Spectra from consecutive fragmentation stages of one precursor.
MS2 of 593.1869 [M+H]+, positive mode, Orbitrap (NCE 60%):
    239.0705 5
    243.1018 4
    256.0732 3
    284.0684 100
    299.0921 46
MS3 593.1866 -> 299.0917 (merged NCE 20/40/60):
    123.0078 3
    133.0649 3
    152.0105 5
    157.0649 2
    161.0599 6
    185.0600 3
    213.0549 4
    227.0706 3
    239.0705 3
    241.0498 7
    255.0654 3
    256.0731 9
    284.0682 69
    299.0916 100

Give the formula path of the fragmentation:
C28H33O14+ -(C11H18O9)-> C17H15O5+
Assigned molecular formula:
C28H32O14
Propose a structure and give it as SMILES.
COc1ccc(-c2coc3c(OC)c(OC4OC(COC5OCC(O)(CO)C5O)C(O)C(O)C4O)ccc3c2=O)cc1
Exam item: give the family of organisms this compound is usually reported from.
Rutaceae
